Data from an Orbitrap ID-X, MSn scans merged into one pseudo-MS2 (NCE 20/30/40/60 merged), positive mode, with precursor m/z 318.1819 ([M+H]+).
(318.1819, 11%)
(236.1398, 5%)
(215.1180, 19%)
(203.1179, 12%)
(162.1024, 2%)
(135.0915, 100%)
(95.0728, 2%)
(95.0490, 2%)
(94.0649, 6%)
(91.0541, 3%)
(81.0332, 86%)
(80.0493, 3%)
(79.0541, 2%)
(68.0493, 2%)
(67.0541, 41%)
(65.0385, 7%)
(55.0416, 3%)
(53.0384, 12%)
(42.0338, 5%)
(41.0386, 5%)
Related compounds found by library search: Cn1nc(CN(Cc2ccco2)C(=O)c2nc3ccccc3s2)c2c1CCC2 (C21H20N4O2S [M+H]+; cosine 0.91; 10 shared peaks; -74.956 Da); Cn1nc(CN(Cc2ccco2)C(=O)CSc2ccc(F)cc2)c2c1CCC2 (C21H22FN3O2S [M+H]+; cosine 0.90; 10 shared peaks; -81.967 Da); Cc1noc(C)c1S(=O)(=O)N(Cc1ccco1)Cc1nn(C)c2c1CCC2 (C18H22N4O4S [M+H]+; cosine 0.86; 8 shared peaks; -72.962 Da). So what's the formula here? C17H23N3O3. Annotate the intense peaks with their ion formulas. 236.1398 C12H18N3O2+, 215.1180 C13H15N2O+, 135.0915 C8H11N2+, 94.0649 C6H8N+, 81.0332 C5H5O+, 65.0385 C5H5+, 53.0384 C4H5+, 41.0386 C3H5+. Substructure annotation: amide, furan, pyrazole. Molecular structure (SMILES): CCOCC(=O)N(Cc1ccco1)Cc1nn(C)c2c1CCC2.
